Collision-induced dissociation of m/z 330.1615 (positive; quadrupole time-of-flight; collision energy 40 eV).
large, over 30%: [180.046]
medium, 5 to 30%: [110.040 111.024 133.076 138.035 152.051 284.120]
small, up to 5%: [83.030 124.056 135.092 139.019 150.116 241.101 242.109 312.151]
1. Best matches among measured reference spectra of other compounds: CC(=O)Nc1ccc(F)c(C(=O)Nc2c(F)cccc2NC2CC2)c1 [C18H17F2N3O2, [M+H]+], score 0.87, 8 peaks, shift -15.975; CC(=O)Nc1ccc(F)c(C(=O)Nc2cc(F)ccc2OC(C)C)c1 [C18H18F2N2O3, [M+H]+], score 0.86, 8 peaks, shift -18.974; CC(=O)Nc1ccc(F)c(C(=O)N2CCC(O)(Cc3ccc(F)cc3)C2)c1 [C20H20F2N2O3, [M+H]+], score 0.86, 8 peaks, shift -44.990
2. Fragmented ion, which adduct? [M+H]+
3. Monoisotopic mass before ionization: 329.1540
4. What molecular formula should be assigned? C18H20FN3O2
5. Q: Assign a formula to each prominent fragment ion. 180.046 C9H7FNO2+; 133.076 C8H9N2+; 110.040 C6H5FN+
6. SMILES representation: CCNc1cc(C)ccc1NC(=O)c1cc(NC(C)=O)ccc1F
